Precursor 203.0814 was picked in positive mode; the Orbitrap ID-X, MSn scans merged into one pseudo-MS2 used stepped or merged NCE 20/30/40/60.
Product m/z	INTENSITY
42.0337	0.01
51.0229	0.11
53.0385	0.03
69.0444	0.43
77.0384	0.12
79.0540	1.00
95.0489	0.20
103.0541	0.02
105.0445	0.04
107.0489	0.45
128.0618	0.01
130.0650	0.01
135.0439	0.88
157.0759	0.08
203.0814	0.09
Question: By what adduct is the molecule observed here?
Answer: [M+H]+
Question: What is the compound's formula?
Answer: C11H10N2O2
Question: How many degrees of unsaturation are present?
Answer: 8
Question: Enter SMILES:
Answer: O=C(O)C(c1ccccc1)n1cccn1
